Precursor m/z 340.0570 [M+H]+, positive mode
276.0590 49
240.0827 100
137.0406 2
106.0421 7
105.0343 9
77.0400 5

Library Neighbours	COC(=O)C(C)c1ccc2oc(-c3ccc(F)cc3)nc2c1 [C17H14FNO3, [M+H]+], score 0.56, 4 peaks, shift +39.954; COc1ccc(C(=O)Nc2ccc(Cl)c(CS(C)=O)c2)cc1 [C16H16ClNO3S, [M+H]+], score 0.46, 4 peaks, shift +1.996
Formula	C16H15ClFNO2S
Rdbe	9
Smiles	Cc1ccc(F)c(C(=O)Nc2cc(CS(C)=O)ccc2Cl)c1
Instrument	Bruker timsTOF Pro 2
Collision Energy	20/40/60 eV combined
Ccs	172.8
